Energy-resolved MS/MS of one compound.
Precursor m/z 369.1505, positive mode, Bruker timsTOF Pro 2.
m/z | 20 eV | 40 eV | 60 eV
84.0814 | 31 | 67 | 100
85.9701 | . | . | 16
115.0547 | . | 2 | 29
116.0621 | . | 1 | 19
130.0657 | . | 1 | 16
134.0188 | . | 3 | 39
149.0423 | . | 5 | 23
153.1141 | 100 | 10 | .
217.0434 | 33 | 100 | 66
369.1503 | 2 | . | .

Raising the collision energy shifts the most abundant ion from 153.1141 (C7H13N4+) to 84.0814 (C5H10N+).
Anyone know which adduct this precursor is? [M+H]+
What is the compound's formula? C18H20N6OS
Tentative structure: Cc1ccccc1-c1cnc(NC(=O)N2CCCC(n3ccnn3)C2)s1
